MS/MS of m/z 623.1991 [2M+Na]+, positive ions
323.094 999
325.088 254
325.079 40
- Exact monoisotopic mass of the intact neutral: 300.1041
- Molecular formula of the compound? C14H18ClFN2O2
- Anyone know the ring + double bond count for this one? 6
- Instrument: Bruker timsTOF Pro 2
- Collision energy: 40 eV
- CCS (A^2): 235.4
